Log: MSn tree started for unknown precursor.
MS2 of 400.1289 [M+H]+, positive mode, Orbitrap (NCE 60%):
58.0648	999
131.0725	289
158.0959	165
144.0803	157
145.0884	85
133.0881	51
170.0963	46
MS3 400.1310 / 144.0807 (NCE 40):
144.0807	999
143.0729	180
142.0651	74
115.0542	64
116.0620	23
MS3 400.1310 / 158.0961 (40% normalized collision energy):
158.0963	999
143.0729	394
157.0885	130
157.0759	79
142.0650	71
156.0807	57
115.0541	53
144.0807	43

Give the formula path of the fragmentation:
C18H21F3N3O2S+, minus C8H11F3N2O2S gives C10H10N+
C18H21F3N3O2S+, minus C7H9F3N2O2S gives C11H12N+
1. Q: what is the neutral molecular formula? C18H20F3N3O2S
2. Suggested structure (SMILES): c1cc2c(cc1C)C1CN(C)CCC1N2S(=O)(=O)c1c[nH]c(C(F)(F)F)c1
